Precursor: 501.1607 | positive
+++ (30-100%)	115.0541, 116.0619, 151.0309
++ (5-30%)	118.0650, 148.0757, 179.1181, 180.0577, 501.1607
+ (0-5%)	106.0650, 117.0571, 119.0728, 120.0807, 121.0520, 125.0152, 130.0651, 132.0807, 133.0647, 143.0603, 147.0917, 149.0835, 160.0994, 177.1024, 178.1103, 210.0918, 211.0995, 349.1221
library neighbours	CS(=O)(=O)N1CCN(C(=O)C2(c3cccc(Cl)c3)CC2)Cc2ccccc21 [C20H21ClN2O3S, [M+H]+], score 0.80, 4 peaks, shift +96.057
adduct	[M+H]+
formula	C26H29ClN2O4S
fragments	180.0577 C10H11ClN+; 151.0309 C9H8Cl+; 118.0650 C8H8N+; 116.0619 C9H8+; 115.0541 C9H7+
rdbe	13
groups	alcohol; methoxy; tertiary amine; aniline nitrogen; sulfonamide; benzene ring; aryl chloride
smiles	COc1ccc(S(=O)(=O)N(CCO)c2ccccc2CN(C)CC=Cc2ccc(Cl)cc2)cc1
name	kn-93
instrument	Orbitrap ID-X
collision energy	NCE 20/30/60 merged
